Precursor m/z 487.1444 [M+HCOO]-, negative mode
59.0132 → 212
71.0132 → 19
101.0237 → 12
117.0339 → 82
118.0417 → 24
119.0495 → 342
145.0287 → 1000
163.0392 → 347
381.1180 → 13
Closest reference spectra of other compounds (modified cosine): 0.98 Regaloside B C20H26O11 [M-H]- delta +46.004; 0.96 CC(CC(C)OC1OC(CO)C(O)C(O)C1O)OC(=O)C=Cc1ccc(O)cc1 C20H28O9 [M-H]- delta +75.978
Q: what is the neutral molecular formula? C20H26O11
Sum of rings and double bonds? 8
NP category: Shikimates and Phenylpropanoids > Phenylpropanoids (C6-C3)
Deduced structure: CC(=O)OCC(COC1OC(CO)C(O)C(O)C1O)OC(=O)C=Cc1ccc(O)cc1
Give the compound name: Regaloside I
What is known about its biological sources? Lilium auratum
Instrument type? Orbitrap ID-X
Which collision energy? NCE 60
